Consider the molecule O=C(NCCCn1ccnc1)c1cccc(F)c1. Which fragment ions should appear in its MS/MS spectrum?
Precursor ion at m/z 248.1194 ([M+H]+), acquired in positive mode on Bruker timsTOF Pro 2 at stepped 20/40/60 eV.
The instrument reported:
Short [up to 5%]: 74.016, 75.023, 152.051
Medium [5 to 30%]: 248.121
Tall [over 30%]: 95.030, 123.025, 180.083
CCS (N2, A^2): 158.5
